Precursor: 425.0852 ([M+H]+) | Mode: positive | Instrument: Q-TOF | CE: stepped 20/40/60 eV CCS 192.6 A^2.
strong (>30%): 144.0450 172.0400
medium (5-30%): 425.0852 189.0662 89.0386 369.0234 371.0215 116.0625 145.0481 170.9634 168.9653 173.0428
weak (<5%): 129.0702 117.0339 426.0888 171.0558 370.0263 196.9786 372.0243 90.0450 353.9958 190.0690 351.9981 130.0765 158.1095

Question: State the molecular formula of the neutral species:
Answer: C22H21BrN2O2
Question: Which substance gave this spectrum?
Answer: N-[1-(3-bromophenyl)-3-cyclopropylpropan-2-yl]-1-oxo-1,2-dihydroisoquinoline-3-carboxamide
Question: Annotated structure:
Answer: O=C(NC(Cc1cccc(Br)c1)CC1CC1)c1cc2ccccc2c(=O)[nH]1
